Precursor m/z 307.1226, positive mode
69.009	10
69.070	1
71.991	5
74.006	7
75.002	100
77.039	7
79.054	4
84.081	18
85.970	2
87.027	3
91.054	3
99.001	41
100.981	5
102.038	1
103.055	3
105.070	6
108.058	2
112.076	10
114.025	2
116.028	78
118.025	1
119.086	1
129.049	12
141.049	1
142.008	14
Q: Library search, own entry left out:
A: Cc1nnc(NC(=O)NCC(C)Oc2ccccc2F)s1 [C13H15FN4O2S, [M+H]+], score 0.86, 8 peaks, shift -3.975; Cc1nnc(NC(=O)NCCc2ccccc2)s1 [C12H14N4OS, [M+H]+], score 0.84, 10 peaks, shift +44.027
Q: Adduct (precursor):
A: [M+H]+
Q: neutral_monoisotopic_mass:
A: 306.1150
Q: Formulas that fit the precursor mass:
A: C14H18N4O2S (+0.9 ppm), C7H21ClFN6O2P (+5.6 ppm), C14H23FO2S2 (+9.7 ppm); 42 CHNOPSFCl formulas within 10 ppm
Q: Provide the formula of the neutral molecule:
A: C14H18N4O2S
Q: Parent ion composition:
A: C14H19N4O2S+
Q: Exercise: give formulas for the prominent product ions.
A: 142.008 C4H4N3OS+; 116.028 C3H6N3S+; 99.001 C3H3N2S+; 77.039 C6H5+; 69.009 C2HN2O+
Q: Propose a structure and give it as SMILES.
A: Cc1nnc(NC(=O)NCCOc2c(C)cccc2C)s1
Q: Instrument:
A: Bruker timsTOF Pro 2
Q: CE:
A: 60 eV
Q: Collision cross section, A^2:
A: 252.3
